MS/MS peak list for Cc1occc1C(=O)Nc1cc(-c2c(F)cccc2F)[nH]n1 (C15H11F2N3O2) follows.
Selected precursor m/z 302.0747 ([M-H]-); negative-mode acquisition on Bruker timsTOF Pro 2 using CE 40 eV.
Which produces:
HIGH (over 30%): [220.032 [C10H4F2N3O-]]
MID (5 to 30%): [194.054 [C9H6F2N3-] 204.038 [C10H4F2N3-] 274.081 [C14H10F2N3O-]]
LOW (up to 5%): [93.015 [C6H2F-] 113.020 [C6H3F2-] 137.021 260.065 [C13H8F2N3O-]]
Collision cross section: 169.0
